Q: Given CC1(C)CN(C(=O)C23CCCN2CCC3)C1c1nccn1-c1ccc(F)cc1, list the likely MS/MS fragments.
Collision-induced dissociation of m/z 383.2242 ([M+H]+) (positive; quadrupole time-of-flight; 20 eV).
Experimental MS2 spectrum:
strong (>30%): 167.1184 [C9H15N2O+] 217.1140 [C13H14FN2+] 383.2247 [C22H28FN4O+]
medium (5-30%): 110.0969 [C7H12N+]
